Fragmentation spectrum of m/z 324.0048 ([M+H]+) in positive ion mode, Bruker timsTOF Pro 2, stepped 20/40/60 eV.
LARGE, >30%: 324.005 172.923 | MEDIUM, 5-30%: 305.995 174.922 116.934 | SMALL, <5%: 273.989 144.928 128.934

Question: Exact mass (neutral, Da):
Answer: 322.9969
Question: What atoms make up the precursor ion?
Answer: C11H13BrF2NO3+
Question: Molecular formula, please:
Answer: C11H12BrF2NO3
Question: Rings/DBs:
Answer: 5
Question: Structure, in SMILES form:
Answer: O=C(c1occc1Br)N1CCC(F)(F)C(CO)C1
Question: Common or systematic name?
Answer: [1-(3-bromofuran-2-carbonyl)-4,4-difluoropiperidin-3-yl]methanol
